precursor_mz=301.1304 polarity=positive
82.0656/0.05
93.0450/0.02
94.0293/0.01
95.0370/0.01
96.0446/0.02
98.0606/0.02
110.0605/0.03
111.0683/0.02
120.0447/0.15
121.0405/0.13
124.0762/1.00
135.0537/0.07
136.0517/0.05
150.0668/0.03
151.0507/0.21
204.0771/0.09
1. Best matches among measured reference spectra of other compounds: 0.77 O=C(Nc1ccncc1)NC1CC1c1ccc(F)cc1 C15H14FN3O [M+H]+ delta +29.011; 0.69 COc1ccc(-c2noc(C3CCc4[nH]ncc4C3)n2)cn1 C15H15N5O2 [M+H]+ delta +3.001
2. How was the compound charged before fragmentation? [M+H]+
3. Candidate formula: C15H16N4O3
4. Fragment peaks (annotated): 204.0771 C10H10N3O2+; 124.0762 C7H10NO+; 82.0656 C5H8N+
5. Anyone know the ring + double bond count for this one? 10
6. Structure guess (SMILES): COc1cnccc1-c1noc(CCCc2ncc(C)o2)n1
7. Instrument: Bruker timsTOF Pro 2
8. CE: 40 eV
9. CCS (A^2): 177.2
